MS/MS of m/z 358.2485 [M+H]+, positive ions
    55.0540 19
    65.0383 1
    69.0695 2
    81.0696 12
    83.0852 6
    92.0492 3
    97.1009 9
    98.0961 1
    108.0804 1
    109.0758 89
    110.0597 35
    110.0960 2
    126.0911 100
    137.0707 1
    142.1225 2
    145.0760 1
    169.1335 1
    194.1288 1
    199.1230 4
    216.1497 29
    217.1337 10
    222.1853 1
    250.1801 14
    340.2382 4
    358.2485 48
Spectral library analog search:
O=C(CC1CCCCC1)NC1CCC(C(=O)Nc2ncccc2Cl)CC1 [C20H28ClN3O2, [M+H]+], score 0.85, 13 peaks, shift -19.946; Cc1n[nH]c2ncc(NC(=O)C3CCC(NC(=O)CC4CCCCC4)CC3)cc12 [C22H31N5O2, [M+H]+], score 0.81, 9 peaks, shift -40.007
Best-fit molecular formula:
C21H31N3O2
Assigned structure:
O=C(CC1CCCCC1)NC1CCC(C(=O)NCc2ccccn2)CC1
Which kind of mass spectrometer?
Orbitrap ID-X
Which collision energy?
merged NCE 20/30/60
